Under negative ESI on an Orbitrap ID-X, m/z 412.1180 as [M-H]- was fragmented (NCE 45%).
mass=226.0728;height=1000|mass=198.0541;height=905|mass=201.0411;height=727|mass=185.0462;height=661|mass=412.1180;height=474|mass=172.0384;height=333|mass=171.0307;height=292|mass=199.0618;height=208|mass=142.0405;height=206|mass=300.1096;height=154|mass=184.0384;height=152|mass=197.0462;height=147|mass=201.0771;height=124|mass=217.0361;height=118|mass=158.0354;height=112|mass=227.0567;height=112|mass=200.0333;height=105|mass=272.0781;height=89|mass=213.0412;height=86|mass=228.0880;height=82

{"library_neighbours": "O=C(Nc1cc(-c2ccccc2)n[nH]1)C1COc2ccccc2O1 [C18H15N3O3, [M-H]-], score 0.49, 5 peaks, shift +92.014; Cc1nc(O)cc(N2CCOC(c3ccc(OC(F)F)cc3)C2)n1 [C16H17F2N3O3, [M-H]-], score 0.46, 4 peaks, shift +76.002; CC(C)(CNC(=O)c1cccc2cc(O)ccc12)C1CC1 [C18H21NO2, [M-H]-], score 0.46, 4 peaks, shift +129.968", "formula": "C20H20ClN5O3", "fragments": "226.0728 C11H8N5O-, 201.0411 C9H5N4O2-, 185.0462 C9H5N4O-", "rdbe": "13", "groups": "tertiary amine, aniline nitrogen, nitro, benzene ring, piperazine, pyrimidine, aryl chloride", "smiles": "CC(c1ccccc1Cl)N1CCN(c2cc3nc[nH]c(=O)c3cc2[N+](=O)[O-])CC1"}
